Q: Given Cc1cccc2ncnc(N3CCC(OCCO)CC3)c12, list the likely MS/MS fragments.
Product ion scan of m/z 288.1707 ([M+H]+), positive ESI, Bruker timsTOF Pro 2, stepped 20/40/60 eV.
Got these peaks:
118.0655 25
128.0498 30
143.0607 37
145.0762 139
155.0607 33
157.0641 75
158.0715 22
170.0717 66
171.0793 21
172.0873 440
198.1030 21
212.1187 24
226.1343 47
288.1717 999
